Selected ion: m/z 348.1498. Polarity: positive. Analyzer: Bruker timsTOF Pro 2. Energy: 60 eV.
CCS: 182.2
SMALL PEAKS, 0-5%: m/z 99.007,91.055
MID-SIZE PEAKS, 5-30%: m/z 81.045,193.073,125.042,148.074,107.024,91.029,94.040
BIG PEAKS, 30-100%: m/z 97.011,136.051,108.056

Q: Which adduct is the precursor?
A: [M+H]+
Q: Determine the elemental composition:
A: C16H21N5O2S
Q: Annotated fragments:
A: 193.073 C8H9N4O2+; 125.042 C7H9S+; 97.011 C5H5S+
Q: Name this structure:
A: 1,3-dimethyl-8-({methyl[1-(thiophen-3-yl)propan-2-yl]amino}methyl)-2,3,6,9-tetrahydro-1H-purine-2,6-dione
Q: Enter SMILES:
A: CC(Cc1ccsc1)N(C)Cc1nc2c(=O)n(C)c(=O)n(C)c2[nH]1
